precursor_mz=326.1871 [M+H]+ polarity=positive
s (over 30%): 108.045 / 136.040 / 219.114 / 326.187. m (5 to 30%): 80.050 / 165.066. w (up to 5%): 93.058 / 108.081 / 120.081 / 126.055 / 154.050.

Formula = C19H23N3O2
Smiles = Cc1cc(O)nc(C(=O)N2CCC(N(C)c3ccccc3)CC2)c1
Instrument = Bruker timsTOF Pro 2
Collision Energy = stepped 20/40/60 eV
Ccs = 174.1
